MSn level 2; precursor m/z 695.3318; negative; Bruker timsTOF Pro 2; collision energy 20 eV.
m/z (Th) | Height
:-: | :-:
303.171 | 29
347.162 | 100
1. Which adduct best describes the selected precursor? [2M-H]-
2. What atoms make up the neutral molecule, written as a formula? C18H24N2O5
3. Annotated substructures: carboxylic acid; amide; methoxy; benzene ring; piperidine
4. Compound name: 2-methoxy-2-methyl-3-[4-(3-methylbenzamido)piperidin-1-yl]-3-oxopropanoic acid
5. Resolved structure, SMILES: COC(C)(C(=O)O)C(=O)N1CCC(NC(=O)c2cccc(C)c2)CC1
